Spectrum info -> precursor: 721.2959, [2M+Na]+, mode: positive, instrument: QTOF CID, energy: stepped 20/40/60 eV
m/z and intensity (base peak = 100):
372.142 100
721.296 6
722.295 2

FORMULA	C18H23NO6
RDBE	8
